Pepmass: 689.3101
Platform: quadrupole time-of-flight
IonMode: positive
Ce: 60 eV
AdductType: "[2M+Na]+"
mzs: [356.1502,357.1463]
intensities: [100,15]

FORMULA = C16H20FN5O2
